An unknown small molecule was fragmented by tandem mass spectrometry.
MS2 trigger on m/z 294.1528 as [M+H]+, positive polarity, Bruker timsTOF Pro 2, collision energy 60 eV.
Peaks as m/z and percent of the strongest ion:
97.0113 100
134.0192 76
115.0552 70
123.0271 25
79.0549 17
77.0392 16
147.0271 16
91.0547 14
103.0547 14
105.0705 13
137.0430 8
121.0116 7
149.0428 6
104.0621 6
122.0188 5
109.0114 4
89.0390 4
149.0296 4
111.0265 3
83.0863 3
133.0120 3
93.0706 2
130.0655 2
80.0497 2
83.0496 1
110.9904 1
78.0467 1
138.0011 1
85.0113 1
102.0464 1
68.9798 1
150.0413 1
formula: C16H23NO2S
name: 2-cyclopropyl-1-[(3S,4R)-3-(hydroxymethyl)-4-(thiophen-3-yl)pyrrolidin-1-yl]-2-methylpropan-1-one
smiles: CC(C)(C(=O)N1CC(CO)C(c2ccsc2)C1)C1CC1
